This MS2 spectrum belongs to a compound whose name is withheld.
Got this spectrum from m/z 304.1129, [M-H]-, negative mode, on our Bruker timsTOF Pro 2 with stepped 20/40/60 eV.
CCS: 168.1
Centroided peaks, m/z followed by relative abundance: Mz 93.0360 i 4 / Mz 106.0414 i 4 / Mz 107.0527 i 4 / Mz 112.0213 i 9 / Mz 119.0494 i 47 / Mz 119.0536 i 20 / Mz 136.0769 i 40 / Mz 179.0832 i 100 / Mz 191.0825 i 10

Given [M-H]-, one obtains M = 304.1129 + 1.0073 = 305.1202 Da.
Accurate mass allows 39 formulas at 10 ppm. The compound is C15H19N3O2S (+1.2 ppm, 8 rings plus double bonds).
Subformula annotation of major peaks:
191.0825 C10H11N2O2-, loss of C5H7NS
179.0832 C9H11N2O2-, loss of C6H7NS
136.0769 C8H10NO-, loss of C7H8N2OS
119.0494 C8H7O-, loss of C7H11N3OS
112.0213 C5H6NS-, loss of C10H12N2O2
These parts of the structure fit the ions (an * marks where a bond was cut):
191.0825 *CNC(=O)NCCc1ccc(O)cc1
179.0832 *NC(=O)NCCc1ccc(O)cc1
136.0769 *NCCc1ccc(O)cc1
119.0494 *CCc1ccc(O)cc1
The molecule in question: 1-[2-(4-hydroxyphenyl)ethyl]-3-[2-(5-methyl-1,3-thiazol-2-yl)ethyl]urea (C15H19N3O2S), SMILES Cc1cnc(CCNC(=O)NCCc2ccc(O)cc2)s1.
